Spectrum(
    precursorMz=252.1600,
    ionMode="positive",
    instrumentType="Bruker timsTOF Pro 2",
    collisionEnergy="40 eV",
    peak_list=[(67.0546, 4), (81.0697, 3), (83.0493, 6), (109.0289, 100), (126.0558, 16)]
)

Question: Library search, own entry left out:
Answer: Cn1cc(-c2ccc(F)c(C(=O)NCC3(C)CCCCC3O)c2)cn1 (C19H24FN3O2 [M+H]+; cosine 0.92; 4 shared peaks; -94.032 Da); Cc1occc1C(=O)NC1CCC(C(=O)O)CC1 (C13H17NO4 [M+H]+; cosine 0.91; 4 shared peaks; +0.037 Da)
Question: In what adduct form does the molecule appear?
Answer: [M+H]+
Question: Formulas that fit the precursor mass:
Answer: C14H21NO3 (+2.3 ppm), C12H18FN5 (-7.6 ppm), C7H18FN7O2 (+8.5 ppm); 8 CHNOPSFCl formulas within 10 ppm
Question: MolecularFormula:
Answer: C14H21NO3
Question: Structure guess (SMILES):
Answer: CCC(NC(=O)c1ccc(C)o1)C1CCOCC1
Question: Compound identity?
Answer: 5-methyl-N-[1-(oxan-4-yl)propyl]furan-2-carboxamide
